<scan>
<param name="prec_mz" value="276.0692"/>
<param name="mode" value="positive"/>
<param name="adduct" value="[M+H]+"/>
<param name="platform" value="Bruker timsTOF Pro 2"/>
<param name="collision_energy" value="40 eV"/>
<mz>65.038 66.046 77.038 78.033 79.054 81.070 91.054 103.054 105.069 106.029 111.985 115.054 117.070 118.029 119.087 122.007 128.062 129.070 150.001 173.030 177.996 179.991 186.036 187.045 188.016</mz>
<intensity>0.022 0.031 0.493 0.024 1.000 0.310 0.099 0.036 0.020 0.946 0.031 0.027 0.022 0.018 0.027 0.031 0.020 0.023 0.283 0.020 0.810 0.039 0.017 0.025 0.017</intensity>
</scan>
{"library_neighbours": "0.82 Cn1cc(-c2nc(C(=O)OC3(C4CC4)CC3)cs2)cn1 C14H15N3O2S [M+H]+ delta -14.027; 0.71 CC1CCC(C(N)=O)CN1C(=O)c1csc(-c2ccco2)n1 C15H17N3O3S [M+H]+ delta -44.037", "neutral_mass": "275.0616", "candidate_formulas": "C14H13NO3S (+1.1 ppm), C7H13N7OS2 (-1.4 ppm), C6H9F4N5O3 (-8.1 ppm); 35 CHNOPSFCl formulas within 10 ppm", "formula": "C14H13NO3S", "groups": "ester; furan; thiazole", "smiles": "O=C(OC1(C2CC2)CC1)c1csc(-c2ccco2)n1"}
